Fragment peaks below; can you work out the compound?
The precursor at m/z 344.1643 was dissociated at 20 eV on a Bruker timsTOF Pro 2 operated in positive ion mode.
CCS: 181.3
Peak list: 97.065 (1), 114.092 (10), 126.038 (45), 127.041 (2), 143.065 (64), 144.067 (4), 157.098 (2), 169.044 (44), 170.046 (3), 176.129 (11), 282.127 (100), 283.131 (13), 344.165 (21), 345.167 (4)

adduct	[M+H]+
neutral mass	343.1566
precursor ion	C15H26N3O4S+
fragments	282.127 C13H20N3O2S+; 143.065 C6H11N2S+; 126.038 C6H8NS+
formula	C15H25N3O4S
rdbe	5
groups	alcohol, urea, thiazole
smiles	Cc1csc(C(C)NC(=O)NCC2(OCCO)CCOCC2)n1
